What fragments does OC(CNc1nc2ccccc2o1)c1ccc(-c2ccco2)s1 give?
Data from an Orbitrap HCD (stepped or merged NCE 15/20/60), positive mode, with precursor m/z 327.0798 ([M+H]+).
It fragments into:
309.0693	999	C17H13N2O2S+
192.0477	204	C10H10NOS+
147.0260	136	C9H7S+
176.0289	105	C10H8OS+
216.0353	75
280.0430	54
175.0211	49	C10H7OS+
130.0648	49
115.0539	29
159.0676	26
110.0599	23
131.0488	22
